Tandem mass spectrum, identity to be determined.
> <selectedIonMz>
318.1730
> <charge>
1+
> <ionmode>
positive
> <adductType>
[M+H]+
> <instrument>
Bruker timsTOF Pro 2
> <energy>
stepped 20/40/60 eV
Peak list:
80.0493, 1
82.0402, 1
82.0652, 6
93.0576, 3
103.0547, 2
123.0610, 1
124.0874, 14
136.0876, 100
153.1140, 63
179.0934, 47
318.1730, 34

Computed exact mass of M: 317.1652. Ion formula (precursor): C16H21FN5O+. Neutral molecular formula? C16H20FN5O. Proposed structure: O=C(NCCc1cccc(F)c1)NCc1nnc2n1CCCC2.
